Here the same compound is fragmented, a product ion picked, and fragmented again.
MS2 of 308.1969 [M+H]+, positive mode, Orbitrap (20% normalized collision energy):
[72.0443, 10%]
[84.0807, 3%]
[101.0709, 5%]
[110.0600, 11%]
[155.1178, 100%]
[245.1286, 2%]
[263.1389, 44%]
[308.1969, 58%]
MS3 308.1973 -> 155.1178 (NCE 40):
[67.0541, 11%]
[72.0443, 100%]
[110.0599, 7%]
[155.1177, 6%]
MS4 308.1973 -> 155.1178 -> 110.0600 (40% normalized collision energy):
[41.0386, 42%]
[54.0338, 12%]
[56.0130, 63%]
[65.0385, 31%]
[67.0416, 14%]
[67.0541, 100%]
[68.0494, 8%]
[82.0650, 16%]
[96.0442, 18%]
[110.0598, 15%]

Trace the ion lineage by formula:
C16H26N3O3+ -(C8H11NO2)-> C8H15N2O+ -(C2H7N)-> C6H8NO+
Question: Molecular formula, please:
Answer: C16H25N3O3
Question: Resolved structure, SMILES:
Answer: COc1cc(NC2CCCN(C(=O)N(C)C)C2)cc(OC)c1
